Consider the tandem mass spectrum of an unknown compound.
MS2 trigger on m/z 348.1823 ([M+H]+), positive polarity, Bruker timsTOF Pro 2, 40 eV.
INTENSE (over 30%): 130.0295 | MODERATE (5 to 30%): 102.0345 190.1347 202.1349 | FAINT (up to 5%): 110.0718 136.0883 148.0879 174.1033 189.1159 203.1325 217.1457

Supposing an [M+H]+ ion, M works out to 348.1823 - 1.0073 = 347.1750 Da.
Formula: C20H21N5O, +1.2 ppm, RDBE 13 (one of 40 candidates at 10 ppm).
The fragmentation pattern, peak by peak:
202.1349 C12H16N3+, loss of C8H6N2O
190.1347 C11H16N3+, loss of C9H6N2O
130.0295 C8H4NO+, loss of C12H18N4
102.0345 C7H4N+, loss of C13H18N4O
Product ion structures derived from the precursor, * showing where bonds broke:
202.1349 *CC(c1nc(C2CC2)n[nH]1)C(C*)C1CC1
130.0295 *C(=O)c1ccc(C#N)cc1
102.0345 *c1ccc(C#N)cc1
Structure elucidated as N#Cc1ccc(C(=O)N2CC(c3nc(C4CC4)n[nH]3)C(C3CC3)C2)cc1; its formula is C20H21N5O.
